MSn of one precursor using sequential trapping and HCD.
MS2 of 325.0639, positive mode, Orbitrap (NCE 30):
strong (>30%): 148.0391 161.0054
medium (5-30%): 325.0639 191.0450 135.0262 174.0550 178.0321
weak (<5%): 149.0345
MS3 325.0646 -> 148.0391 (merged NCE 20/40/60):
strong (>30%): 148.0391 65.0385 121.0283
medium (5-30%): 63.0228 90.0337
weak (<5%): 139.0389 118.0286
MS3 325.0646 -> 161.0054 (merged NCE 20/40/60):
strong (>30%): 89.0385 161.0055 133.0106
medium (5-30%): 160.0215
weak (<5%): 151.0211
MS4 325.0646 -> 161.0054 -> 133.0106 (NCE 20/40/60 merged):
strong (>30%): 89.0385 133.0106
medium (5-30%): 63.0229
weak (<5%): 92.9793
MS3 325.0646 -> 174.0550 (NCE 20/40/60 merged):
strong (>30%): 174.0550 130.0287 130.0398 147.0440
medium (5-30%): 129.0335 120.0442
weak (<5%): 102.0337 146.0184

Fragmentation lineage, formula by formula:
C17H13N2O3S+ -(C9H7NOS)-> C8H6NO2+
C17H13N2O3S+ -(C8H8N2O2)-> C9H5OS+ -(CO)-> C8H5S+
Adduct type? [M+H]+
MolecularFormula: C17H12N2O3S
Canonical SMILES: c12cc(C=NNC(=O)c3csc4ccccc34)ccc1OCO2
